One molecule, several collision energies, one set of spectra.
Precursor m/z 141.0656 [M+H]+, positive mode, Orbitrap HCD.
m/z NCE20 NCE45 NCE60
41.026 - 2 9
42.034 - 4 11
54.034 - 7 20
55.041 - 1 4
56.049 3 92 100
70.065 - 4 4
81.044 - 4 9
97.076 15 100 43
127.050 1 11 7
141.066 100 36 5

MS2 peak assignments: 127.050 C5H7N2O2+, 97.076 C5H9N2+. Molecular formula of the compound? C6H8N2O2. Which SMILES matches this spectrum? Cc1ncc(C(=O)O)n1C.
